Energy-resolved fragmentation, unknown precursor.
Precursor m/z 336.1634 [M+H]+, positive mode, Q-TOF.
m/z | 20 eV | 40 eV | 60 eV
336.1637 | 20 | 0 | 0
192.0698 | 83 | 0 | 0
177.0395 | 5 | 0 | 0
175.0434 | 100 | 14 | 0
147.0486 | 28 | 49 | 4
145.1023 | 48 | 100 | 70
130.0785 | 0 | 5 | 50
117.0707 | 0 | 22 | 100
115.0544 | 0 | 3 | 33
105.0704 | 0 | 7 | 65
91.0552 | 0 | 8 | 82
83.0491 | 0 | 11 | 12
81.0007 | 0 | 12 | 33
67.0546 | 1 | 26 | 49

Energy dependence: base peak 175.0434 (C7H11O3S+) at low CE -> 117.0707 (C9H9+) at high CE.
1. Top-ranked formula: C18H25NO3S
2. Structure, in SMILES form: CC1(NC(=O)CC2(CS(C)(=O)=O)CC2)CCc2ccccc2C1
3. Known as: 2-[1-(methanesulfonylmethyl)cyclopropyl]-N-(2-methyl-1,2,3,4-tetrahydronaphthalen-2-yl)acetamide
